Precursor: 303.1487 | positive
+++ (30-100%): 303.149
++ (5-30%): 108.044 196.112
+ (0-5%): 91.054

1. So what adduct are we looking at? [M+H]+
2. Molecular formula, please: C20H18N2O
3. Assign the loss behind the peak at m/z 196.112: C6H5NO
4. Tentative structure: O=C(c1cccnc1)N(Cc1ccccc1)Cc1ccccc1
5. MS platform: Orbitrap ID-X
6. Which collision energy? 20% (normalized)
